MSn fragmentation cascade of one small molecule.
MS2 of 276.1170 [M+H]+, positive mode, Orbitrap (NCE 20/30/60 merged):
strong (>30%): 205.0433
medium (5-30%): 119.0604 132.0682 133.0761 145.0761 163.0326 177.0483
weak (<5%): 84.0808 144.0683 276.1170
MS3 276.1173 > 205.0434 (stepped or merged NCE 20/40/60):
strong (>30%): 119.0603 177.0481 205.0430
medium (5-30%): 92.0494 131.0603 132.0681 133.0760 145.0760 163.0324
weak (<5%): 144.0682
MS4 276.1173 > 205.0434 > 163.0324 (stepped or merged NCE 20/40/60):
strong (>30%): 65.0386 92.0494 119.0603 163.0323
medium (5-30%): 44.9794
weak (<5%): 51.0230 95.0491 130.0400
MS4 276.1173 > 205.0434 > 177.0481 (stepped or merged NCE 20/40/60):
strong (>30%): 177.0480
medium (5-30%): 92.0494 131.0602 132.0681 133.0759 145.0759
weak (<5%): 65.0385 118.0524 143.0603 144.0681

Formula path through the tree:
C14H18N3OS+ -(C4H9N)-> C10H9N2OS+ -(C2H2O)-> C8H7N2S+
C14H18N3OS+ -(C4H9N)-> C10H9N2OS+ -(CO)-> C9H9N2S+
Formula	C14H17N3OS
Smiles	CC1CN(C(=O)CSc2nc3ccccc3n2C)C1
